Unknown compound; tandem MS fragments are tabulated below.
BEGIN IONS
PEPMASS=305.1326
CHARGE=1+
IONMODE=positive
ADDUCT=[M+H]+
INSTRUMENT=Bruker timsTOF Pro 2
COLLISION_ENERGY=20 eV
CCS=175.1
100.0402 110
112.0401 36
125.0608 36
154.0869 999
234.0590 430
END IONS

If [M+H]+ is correct, the neutral compound is 305.1326 - 1.0073 = 304.1253 Da.
Elemental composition C16H20N2O2S (+2.5 ppm, RDBE 8), picked from 42 formulas within 10 ppm.
Fragment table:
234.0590 C12H12NO2S+, loss of C4H9N
154.0869 C8H12NO2+, loss of C8H9NS
125.0608 C7H9O2+, loss of C9H12N2S
112.0401 C5H6NO2+, loss of C11H15NS
100.0402 C4H6NO2+, loss of C12H15NS
Result: N-(cyclopropylmethyl)-4-(3,4-dihydro-2H-1,4-benzothiazin-4-yl)-4-oxobutanamide | C16H20N2O2S | O=C(CCC(=O)N1CCSc2ccccc21)NCC1CC1
